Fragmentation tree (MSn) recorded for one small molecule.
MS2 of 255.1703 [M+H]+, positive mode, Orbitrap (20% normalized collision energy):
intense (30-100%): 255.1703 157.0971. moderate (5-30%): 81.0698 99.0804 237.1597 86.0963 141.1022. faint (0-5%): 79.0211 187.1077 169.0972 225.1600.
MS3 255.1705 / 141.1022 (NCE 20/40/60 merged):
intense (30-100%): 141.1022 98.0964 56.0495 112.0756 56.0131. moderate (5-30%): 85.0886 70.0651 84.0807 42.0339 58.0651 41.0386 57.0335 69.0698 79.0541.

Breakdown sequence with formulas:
C13H23N2O3+, minus C6H10O2 gives C7H13N2O+
1. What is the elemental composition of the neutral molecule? C13H22N2O3
2. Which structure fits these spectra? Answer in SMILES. CCC1(CC)NC(=O)N(CC2CCCOC2)C1=O
